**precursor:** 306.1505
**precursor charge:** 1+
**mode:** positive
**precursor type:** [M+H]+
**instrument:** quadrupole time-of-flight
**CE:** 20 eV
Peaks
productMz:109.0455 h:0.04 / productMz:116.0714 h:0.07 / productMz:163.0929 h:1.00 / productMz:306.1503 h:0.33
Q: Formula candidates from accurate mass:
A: C17H20FNO3 (+1.6 ppm), C7H18F3N7O3 (+3.0 ppm), C9H19N7O5 (-5.1 ppm), C20H19NO2 (+5.4 ppm), C11H22F3NO5 (-5.8 ppm); 26 CHNOPSFCl formulas within 10 ppm
Q: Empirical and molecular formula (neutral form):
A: C17H20FNO3
Q: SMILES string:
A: O=C(O)C1CCN(C(=O)C2(c3ccc(F)cc3)CCCC2)C1
